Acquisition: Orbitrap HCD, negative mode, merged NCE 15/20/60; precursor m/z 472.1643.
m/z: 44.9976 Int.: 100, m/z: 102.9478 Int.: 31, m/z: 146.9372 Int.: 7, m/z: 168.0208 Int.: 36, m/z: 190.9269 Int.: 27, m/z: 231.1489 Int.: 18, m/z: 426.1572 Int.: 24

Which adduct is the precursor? [M+HCOO]-. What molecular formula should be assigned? C23H26ClN3O3. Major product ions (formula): 426.1572 C23H25ClN3O3-. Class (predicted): Organoheterocyclic compounds / Benzoxazines. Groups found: amide; urea; benzene ring; piperidine; aryl chloride. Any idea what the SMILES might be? Clc1ccc2c(c1)N(C(=O)N1CCC(C(=O)NC(C)c3ccccc3)CC1)CCO2. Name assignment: 1-(6-CHLORO-3,4-DIHYDRO-2H-1,4-BENZOXAZINE-4-CARBONYL)-N-(1-PHENYLETHYL)PIPERIDINE-4-CARBOXAMIDE.
